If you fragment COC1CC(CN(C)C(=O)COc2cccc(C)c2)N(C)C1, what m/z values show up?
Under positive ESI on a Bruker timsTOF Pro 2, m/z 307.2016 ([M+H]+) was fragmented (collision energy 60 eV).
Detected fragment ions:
MZ | height (%) | Ion
82.0661 | 100 | C5H8N+
96.0817 | 70 | C6H10N+
91.0550 | 61 | C7H7+
94.0659 | 55 | C6H8N+
81.0578 | 39 | C5H7N+
80.0500 | 39 | C5H6N+
128.1078 | 37 | C7H14NO+
114.0919 | 17 | C6H12NO+
